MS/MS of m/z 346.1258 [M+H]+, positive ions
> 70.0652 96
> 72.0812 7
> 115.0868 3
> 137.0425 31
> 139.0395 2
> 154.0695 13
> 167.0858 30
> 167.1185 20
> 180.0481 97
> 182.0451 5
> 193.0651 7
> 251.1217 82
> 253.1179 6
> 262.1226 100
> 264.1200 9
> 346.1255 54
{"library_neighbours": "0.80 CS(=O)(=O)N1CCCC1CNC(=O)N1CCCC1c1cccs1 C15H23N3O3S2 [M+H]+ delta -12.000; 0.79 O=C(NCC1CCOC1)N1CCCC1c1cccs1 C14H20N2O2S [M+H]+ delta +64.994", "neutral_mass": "345.1181", "candidate_formulas": "C14H23N3O3S2 (+1.3 ppm), C14H18ClF2N5O (+5.0 ppm), C15H24NO4PS (+6.3 ppm), C14H26ClF2NS2 (+6.4 ppm); 68 CHNOPSFCl formulas within 10 ppm", "formula": "C14H23N3O3S2", "fragments": "262.1226 C10H20N3O3S+; 251.1217 C13H19N2OS+; 180.0481 C9H10NOS+; 167.1185 C9H15N2O+; 154.0695 C8H12NS+; 137.0425 C8H9S+; 72.0812 C4H10N+; 70.0652 C4H8N+", "diagnostic_ions": "70.0652 = pyrrolinium (proline/pyrrolidine immonium)", "smiles": "CC(C)(CNC(=O)N1CCCC1c1cccs1)NS(C)(=O)=O", "instrument": "Bruker timsTOF Pro 2", "collision_energy": "20 eV", "ccs": "170.2"}
